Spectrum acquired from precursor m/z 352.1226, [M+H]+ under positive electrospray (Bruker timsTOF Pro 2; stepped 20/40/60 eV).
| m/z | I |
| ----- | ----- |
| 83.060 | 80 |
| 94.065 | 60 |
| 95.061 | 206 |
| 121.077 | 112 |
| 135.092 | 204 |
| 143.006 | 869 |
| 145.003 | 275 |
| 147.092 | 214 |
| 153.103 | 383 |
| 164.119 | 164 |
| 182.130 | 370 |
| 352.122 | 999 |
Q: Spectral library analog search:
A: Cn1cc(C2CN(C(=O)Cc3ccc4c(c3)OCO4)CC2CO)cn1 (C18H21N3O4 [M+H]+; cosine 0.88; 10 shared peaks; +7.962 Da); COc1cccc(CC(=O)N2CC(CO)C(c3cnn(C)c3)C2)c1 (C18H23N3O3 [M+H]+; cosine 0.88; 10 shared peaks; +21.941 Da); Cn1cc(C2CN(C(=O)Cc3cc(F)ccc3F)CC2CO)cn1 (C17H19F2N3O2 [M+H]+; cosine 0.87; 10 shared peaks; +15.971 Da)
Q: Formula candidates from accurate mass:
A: C10H18F5N5OS (+0.3 ppm), C17H19ClFN3O2 (+1.0 ppm), C14H23Cl2F4N (+2.7 ppm), C17H21NO5S (+3.6 ppm), C13H25Cl2F2NO3 (-7.5 ppm); 76 CHNOPSFCl formulas within 10 ppm
Q: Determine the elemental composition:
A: C17H19ClFN3O2
Q: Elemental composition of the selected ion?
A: C17H20ClFN3O2+
Q: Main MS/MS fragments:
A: 147.092 C9H11N2+, 143.006 C7H5ClF+, 95.061 C5H7N2+
Q: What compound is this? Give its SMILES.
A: Cn1cc(C2CN(C(=O)Cc3ccc(F)cc3Cl)CC2CO)cn1
